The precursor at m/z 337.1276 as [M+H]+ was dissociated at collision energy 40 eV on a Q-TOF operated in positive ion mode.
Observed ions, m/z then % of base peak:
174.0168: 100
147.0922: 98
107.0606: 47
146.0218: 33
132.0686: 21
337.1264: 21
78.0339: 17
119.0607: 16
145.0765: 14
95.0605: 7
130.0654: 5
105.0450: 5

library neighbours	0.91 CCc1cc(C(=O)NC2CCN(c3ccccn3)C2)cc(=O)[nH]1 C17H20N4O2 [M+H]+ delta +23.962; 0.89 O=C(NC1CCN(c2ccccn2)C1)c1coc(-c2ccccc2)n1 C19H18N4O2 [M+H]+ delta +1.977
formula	C16H15F3N4O
precursor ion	C16H16F3N4O+
smiles	O=C(NC1CCN(c2ccccn2)C1)c1cccnc1C(F)(F)F
